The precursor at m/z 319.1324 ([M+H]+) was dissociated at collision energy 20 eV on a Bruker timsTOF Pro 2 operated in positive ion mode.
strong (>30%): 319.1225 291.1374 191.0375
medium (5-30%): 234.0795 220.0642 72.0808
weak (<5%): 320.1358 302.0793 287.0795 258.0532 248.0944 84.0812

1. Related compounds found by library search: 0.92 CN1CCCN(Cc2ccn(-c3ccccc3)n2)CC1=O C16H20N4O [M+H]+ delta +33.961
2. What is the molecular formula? C16H19ClN4O
3. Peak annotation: 291.1374 C15H20ClN4+, 234.0795 C12H13ClN3+, 220.0642 C11H11ClN3+, 191.0375 C10H8ClN2+, 72.0808 C4H10N+
4. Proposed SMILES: CN1CCCN(Cc2ccn(-c3ccc(Cl)cc3)n2)CC1=O
5. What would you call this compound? 4-{[1-(4-chlorophenyl)-1H-pyrazol-3-yl]methyl}-1-methyl-1,4-diazepan-2-one
